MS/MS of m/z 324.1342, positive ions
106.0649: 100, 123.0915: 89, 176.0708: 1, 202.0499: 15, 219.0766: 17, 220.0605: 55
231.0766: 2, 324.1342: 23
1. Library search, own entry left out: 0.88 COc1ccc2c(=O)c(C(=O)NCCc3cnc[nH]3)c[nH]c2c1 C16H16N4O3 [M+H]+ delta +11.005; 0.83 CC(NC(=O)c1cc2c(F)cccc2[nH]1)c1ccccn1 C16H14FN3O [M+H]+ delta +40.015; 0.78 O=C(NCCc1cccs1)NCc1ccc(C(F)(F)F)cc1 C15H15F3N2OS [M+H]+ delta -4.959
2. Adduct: [M+H]+
3. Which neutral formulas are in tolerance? C18H17N3O3 (-0.2 ppm), C11H22F4NO3P (-1.3 ppm), C13H17F4N3O2 (+3.8 ppm), C11H14FN9O2 (+4.6 ppm); 21 CHNOPSFCl formulas within 5 ppm
4. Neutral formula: C18H17N3O3
5. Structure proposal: COc1ccc2c(=O)c(C(=O)NCCc3ccccn3)c[nH]c2c1
6. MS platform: Orbitrap ID-X
7. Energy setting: NCE 30%
